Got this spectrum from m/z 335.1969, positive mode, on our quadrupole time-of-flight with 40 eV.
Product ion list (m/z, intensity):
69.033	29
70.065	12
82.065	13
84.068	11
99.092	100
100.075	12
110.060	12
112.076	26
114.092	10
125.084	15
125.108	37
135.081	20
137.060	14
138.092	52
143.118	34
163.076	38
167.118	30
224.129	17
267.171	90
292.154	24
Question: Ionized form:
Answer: [M+H]+
Question: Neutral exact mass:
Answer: 334.1893
Question: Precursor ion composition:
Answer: C18H27N2O4+
Question: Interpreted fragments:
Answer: 267.171 C14H23N2O3+, 167.118 C9H15N2O+, 163.076 C10H11O2+, 143.118 C7H15N2O+, 138.092 C8H12NO+, 125.108 C7H13N2+, 99.092 C5H11N2+, 69.033 C4H5O+
Question: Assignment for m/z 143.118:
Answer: C7H15N2O+
Question: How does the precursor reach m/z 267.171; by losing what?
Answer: C4H4O
Question: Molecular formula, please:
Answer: C18H26N2O4
Question: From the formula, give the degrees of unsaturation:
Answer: 7
Question: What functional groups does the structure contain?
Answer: amide, alcohol, methoxy, tertiary amine, benzene ring, piperazine
Question: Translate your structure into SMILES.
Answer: COc1ccc(OCC(O)CN2CCN(C(=O)C3CC3)CC2)cc1
